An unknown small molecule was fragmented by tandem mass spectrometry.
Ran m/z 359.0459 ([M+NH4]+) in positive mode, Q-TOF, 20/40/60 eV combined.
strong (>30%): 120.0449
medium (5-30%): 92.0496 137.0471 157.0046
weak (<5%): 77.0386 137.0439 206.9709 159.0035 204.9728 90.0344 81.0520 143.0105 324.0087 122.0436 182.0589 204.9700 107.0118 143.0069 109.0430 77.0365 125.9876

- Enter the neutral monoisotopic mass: 341.0125
- Any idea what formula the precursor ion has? C14H16ClN2O5S+
- Annotate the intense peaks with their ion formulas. 120.0449 C7H6NO+, 92.0496 C6H6N+, 77.0386 C6H5+
- formula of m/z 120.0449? C7H6NO+
- Give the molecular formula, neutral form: C14H12ClNO5S
- What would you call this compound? 3-(4-chloro-3-methoxybenzenesulfonamido)benzoic acid
- Can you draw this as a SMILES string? c1c(S(=O)(=O)Nc2cccc(C(=O)O)c2)ccc(Cl)c1OC
